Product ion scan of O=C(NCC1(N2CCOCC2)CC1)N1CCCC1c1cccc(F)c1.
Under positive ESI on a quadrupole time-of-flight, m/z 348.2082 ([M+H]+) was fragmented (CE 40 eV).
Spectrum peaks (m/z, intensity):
[192.0828,9] = C11H11FNO+
[183.1136,99] = C9H15N2O2+
[166.1035,6] = C10H13FN+
[164.0879,6] = C10H11FN+
[155.1186,20] = C8H15N2O+
[153.1028,4]
[149.0766,100] = C10H10F+
[142.0868,4]
[140.1077,56] = C8H14NO+
[139.0871,22] = C7H11N2O+
[129.0703,4] = C10H9+
[112.0761,26] = C6H10NO+
[111.0923,12] = C6H11N2+
[109.0451,16] = C7H6F+
[96.0813,5] = C6H10N+
[86.0606,4] = C4H8NO+
Collision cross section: 179.7
